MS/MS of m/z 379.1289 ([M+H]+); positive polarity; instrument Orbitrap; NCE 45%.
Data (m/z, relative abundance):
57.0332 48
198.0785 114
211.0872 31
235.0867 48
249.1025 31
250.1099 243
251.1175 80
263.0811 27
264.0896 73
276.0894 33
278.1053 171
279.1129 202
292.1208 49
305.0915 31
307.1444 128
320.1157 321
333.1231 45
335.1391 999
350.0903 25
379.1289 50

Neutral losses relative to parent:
CO2 (carbon dioxide) to 335.1391
What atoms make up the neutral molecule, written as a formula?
C21H18N2O5
Which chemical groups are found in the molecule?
lactone; alcohol; methoxy; benzene ring; pyridine
Structure, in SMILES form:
CCC1(O)C(=O)OCc2c1cc1n(c2=O)Cc2cc3c(OC)cccc3nc2-1
Give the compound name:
9-Methoxycamptothecin
Which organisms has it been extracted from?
Nothapodytes nimmoniana, Ophiorrhiza pumila, Mappia foetida, Ophiorrhiza liukiuensis, among others
